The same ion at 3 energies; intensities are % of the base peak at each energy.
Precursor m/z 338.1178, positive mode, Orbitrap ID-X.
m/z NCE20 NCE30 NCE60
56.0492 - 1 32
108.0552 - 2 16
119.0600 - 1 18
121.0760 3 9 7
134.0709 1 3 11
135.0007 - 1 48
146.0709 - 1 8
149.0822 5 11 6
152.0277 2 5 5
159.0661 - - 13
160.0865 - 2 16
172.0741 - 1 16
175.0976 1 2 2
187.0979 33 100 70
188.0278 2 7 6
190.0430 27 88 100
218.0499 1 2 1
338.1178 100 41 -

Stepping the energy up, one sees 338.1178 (C16H16N7S+) lose its lead to 190.0430 (C9H8N3S+).
{"adduct": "[M+H]+", "formula": "C16H15N7S", "smiles": "Cc1cc(NC2CN(c3ncnc4ccsc34)C2)n2nccc2n1"}
